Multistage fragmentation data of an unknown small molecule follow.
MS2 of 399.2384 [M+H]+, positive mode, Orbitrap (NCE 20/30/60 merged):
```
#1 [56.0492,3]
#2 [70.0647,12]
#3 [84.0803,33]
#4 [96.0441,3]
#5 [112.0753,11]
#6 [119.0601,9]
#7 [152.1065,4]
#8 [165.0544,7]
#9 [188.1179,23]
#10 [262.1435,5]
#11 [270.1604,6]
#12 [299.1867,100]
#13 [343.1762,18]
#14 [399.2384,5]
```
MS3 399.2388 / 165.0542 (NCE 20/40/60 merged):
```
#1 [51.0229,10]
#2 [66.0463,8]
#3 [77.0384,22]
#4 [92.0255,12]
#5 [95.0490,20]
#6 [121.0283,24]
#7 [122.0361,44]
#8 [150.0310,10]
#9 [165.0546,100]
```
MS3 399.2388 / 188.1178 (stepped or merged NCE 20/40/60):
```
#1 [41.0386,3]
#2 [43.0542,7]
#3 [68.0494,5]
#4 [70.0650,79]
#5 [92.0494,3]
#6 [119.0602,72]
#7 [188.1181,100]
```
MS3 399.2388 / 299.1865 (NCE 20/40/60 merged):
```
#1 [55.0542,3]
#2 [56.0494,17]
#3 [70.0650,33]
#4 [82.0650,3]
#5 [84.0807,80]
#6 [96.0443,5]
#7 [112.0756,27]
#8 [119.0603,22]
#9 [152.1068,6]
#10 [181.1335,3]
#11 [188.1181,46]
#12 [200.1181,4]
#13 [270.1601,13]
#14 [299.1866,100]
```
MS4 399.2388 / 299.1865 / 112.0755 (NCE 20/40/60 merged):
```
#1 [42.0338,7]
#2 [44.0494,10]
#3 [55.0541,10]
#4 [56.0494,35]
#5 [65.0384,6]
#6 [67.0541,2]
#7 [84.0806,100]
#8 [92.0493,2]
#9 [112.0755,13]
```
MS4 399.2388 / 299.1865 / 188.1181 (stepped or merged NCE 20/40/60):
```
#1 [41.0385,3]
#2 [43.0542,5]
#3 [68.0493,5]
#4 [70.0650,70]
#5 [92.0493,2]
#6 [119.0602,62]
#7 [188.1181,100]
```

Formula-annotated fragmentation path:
C22H31N4O3+, minus C13H22N4 gives C9H9O3+
C22H31N4O3+, minus C11H17NO3 gives C11H14N3+
C22H31N4O3+, minus C5H8O2 gives C17H23N4O+, minus C11H13N3 gives C6H10NO+
C22H31N4O3+, minus C5H8O2 gives C17H23N4O+, minus C6H9NO gives C11H14N3+
Based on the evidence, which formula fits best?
C22H30N4O3
Top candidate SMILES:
c12ccccc1ncn2C1CCN(C(=O)C2CCCN(C(=O)OC(C)(C)C)C2)C1
